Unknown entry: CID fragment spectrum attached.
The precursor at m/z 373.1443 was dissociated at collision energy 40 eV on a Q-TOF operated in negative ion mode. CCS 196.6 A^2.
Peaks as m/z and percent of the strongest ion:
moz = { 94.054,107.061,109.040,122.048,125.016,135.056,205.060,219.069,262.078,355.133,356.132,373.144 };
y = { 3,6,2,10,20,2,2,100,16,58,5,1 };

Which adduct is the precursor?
[M-H]-
Which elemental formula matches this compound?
C19H23ClN4O2
Can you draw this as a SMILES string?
Cc1nn(Cc2ccc(Cl)cc2)c(C)c1C(=O)NC1CCC(C(N)=O)C1
